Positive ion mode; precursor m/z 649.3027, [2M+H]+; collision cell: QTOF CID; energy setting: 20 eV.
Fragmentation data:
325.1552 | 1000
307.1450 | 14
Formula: C19H20N2O3. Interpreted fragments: 325.1552 C19H21N2O3+. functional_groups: carboxylic acid; urea; benzene ring. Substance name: 3-[({[(2,3-dihydro-1H-inden-1-yl)methyl]carbamoyl}amino)methyl]benzoic acid. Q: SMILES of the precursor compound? O=C(NCc1cccc(C(=O)O)c1)NCC1CCc2ccccc21.
